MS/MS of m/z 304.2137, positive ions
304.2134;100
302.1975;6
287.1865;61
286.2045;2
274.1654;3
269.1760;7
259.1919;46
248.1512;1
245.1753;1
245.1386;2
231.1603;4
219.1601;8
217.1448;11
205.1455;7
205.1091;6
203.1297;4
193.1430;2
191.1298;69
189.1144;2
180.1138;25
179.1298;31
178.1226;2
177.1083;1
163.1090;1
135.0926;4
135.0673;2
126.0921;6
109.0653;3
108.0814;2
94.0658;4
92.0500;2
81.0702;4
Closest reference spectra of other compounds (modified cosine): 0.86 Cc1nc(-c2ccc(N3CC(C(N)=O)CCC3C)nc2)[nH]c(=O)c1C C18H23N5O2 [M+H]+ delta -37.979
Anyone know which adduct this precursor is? [M+H]+
Candidate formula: C16H25N5O
Major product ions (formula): 287.1865 C16H23N4O+; 269.1760 C16H21N4+; 259.1919 C15H23N4+; 219.1601 C12H19N4+; 217.1448 C12H17N4+; 205.1455 C11H17N4+; 191.1298 C10H15N4+; 179.1298 C9H15N4+
Structural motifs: amide; piperidine; pyrimidine
Give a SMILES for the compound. CC1CCC(C(N)=O)CN1c1cc(N2CCCCC2)ncn1
MS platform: Bruker timsTOF Pro 2
Collision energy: 40 eV
Collision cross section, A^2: 179.1
